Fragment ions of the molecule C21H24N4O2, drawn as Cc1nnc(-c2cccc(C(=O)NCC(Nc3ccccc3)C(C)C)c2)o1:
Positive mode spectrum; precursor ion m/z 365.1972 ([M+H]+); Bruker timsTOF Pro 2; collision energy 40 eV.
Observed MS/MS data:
**strong [>30%]** 187.051 [C10H7N2O2+]
**medium [5-30%]** 159.056 [C9H7N2O+], 161.072 [C9H9N2O+], 204.078 [C10H10N3O2+]
**weak [<5%]** 106.066 [C7H8N+], 118.030 [C7H4NO+]
